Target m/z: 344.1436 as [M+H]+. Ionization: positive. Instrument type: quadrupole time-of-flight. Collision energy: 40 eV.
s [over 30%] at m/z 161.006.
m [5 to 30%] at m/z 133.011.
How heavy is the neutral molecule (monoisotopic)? 343.1354
Based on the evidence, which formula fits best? C18H21N3O2S
Groups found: amide; urea; benzene ring; piperidine; thiophene
Which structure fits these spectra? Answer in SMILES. O=C(c1ccc2sccc2c1)N1CCC(N2CCCNC2=O)CC1
